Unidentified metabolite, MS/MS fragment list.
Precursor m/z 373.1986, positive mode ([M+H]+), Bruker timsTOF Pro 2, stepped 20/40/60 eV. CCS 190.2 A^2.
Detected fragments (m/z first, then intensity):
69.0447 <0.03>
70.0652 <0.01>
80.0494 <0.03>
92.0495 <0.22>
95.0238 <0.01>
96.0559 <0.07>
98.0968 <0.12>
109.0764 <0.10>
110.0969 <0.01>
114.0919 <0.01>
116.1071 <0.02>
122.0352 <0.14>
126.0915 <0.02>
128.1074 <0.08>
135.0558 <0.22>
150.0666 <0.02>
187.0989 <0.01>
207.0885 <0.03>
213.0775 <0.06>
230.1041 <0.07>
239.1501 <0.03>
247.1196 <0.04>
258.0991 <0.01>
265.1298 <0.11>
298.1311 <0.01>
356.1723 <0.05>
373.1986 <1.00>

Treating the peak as [M+H]+ leaves a neutral of 373.1986 - 1.0073 = 372.1913 Da.
70 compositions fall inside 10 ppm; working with C18H24N6O3 (+0.9 ppm; RDBE 10).
Can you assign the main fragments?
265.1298 C12H17N4O3+, loss of C6H8N2
230.1041 C11H12N5O+, loss of C7H13NO2
135.0558 C7H7N2O+, loss of C11H18N4O2
128.1074 C7H14NO+, loss of C11H11N5O2
122.0352 C5H4N3O+, loss of C13H21N3O2
109.0764 C6H9N2+, loss of C12H16N4O3
98.0968 C6H12N+, loss of C12H13N5O3
96.0559 C4H6N3+, loss of C14H19N3O3
92.0495 C6H6N+, loss of C12H19N5O3
Fragment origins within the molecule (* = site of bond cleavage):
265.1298 *C(=O)Nc1cnn(CC(=O)N2CC(C)OC(C)C2)c1
230.1041 *Cn1cc(NC(=O)NCc2cccnc2)cn1
135.0558 *C(=O)NCc1cccnc1
109.0764 *NCc1cccnc1
Verdict: CC1CN(C(=O)Cn2cc(NC(=O)NCc3cccnc3)cn2)CC(C)O1 (formula C18H24N6O3).
